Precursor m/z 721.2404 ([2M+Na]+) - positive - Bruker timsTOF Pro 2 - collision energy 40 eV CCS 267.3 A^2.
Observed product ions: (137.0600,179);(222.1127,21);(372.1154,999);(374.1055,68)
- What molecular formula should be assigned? C17H20FN3O2S
- Inferred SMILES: CSC1(CNC(=O)c2ccn(-c3ccccc3F)n2)CCOCC1
- Proposed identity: 1-(2-fluorophenyl)-N-{[4-(methylsulfanyl)oxan-4-yl]methyl}-1H-pyrazole-3-carboxamide
